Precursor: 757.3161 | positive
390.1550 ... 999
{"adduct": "[2M+Na]+", "neutral_mass": "367.1644", "formula": "C19H21N5O3", "precursor_ion": "C38H42N10NaO6+", "instrument": "Bruker timsTOF Pro 2", "collision_energy": "stepped 20/40/60 eV", "ccs": "268.5"}
